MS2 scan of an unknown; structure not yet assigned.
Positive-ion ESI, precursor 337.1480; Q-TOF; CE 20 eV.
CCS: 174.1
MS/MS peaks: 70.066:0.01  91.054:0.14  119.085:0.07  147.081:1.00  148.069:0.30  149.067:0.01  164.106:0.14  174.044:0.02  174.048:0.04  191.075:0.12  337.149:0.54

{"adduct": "[M+H]+", "formula": "C16H18F2N4O2", "smiles": "C1(C(C)NC(=O)Nc2ccn(CC(F)F)n2)COc2ccccc21"}
